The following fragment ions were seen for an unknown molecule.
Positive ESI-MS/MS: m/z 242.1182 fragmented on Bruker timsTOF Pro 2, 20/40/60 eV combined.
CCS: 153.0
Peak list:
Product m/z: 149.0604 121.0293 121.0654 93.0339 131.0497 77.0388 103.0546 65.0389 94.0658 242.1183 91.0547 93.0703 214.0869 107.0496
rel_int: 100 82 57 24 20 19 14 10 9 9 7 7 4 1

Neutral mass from [M+H]+: 242.1182 - 1.0073 = 241.1109 Da.
Within 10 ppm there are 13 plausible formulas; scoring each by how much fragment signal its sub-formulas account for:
C7H17ClFN5O +1.5 ppm, 72%
C12H16FNO3 -2.1 ppm, 93%
C6H17FN5O2P +2.2 ppm, 85%
C15H15NO2 +2.7 ppm, 100%
Final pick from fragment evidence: C15H15NO2, at +2.7 ppm, RDBE 9.
Going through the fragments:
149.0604 C9H9O2+, loss of C6H7N
131.0497 C9H7O+, loss of C6H9NO
121.0654 C8H9O+, loss of C7H7NO
121.0293 C7H5O2+, loss of C8H11N
93.0339 C6H5O+, loss of C9H11NO
Fragment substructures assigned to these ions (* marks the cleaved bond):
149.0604 *C(=O)c1ccccc1OCC
121.0654 *c1ccccc1OCC
121.0293 *Oc1ccccc1C(*)=O
93.0339 *Oc1ccccc1*
Answer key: 2-ethoxy-N-phenylbenzamide (C15H15NO2); SMILES CCOc1ccccc1C(=O)Nc1ccccc1
